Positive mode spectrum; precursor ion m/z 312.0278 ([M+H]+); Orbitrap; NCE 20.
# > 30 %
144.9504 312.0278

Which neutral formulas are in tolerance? C14H14ClNOS2 (0.0 ppm), C11H10Cl2F3N3 (+0.4 ppm), C14H6ClN5O2 (-1.5 ppm), C12H10NO7P (+3.3 ppm), C7H12ClF2NO8 (-4.6 ppm); 42 CHNOPSFCl formulas within 5 ppm
Composition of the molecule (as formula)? C14H14ClNOS2
Any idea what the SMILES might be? C1CC(c2ccsc2)CCN1C(=O)c1ccc(Cl)s1
